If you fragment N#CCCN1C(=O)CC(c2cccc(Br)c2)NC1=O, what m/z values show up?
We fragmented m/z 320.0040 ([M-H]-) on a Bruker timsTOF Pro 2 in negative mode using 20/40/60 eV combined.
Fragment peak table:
78.919 132 Br-
223.972 135 C9H7BrNO-
266.978 999 C10H8BrN2O2-
276.998 40 C12H10BrN2O-
277.993 74 C11H9BrN3O-
320.004 251 C13H11BrN3O2-
CCS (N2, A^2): 164.5
